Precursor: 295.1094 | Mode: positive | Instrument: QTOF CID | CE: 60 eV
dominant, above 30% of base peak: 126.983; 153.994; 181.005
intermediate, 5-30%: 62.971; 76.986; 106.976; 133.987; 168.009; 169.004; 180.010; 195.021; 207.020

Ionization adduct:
[M+H]+
Calc. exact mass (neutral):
294.1014
Q: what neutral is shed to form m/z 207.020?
C5H12O
Which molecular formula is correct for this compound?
C12H17F3N2OS
Structure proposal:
FC(F)(F)c1cnc(N2CCC(O)CC(C)(C)C2)s1
